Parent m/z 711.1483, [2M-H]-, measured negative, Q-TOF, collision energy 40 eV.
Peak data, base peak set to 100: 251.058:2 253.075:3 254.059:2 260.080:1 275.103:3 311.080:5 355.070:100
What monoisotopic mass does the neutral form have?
356.0775
Which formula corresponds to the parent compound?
C15H17ClN2O6
What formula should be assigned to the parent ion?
C30H33Cl2N4O12-
Annotate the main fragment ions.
355.070 C15H16ClN2O6-, 311.080 C14H16ClN2O4-, 275.103 C14H15N2O4-
Connectivity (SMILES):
COc1cc(C(=O)N2CCCC2C(=O)O)cc(Cl)c1OCC(N)=O
